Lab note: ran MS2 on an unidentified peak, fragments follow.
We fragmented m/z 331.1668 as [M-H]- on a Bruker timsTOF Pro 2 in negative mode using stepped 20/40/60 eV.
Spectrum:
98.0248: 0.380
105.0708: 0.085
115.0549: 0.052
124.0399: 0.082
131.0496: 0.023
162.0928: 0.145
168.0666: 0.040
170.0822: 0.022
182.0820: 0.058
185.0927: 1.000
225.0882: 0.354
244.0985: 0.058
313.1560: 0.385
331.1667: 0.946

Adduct [M-H]- -> M = 331.1668 + 1.0073 = 332.1741 Da
10 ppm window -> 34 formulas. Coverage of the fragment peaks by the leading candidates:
C11H24N8O2S -0.7 ppm, 100%
C18H24N2O4 +1.4 ppm, 100%
C15H25FN2O5 -2.0 ppm, 97%
C15H28N2O4S -8.7 ppm, 95%
Tied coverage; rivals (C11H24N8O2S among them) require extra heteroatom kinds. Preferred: C18H24N2O4, +1.4 ppm, RDBE 8.
Assign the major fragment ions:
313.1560 C18H21N2O3-, loss of water (H2O)
225.0882 C10H13N2O4-, loss of C8H10
185.0927 C8H13N2O3-, loss of C10H10O
162.0928 C10H12NO-, loss of C8H11NO3
124.0399 C6H6NO2-, loss of C12H17NO2
105.0708 C8H9-, loss of C10H14N2O4
98.0248 C4H4NO2-, loss of C14H19NO2
Give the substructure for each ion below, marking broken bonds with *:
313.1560 *C1(CNC(=O)C2CC(=O)N(CCOC)C2)Cc2ccccc2C1
225.0882 *C(*)(O)CNC(=O)C1CC(=O)N(CCOC)C1
185.0927 *NC(=O)C1CC(=O)N(CCOC)C1
162.0928 *NCC1(O)Cc2ccccc2C1
Compound: COCCN1CC(C(=O)NCC2(O)Cc3ccccc3C2)CC1=O; Formula: C18H24N2O4
